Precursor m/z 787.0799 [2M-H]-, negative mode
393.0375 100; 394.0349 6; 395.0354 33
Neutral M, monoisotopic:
394.0444
What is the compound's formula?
C17H10ClF3N4O2
Composition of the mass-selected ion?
C34H19Cl2F6N8O4-
Instrument:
Bruker timsTOF Pro 2
Collision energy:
20 eV
CCS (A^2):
253.9
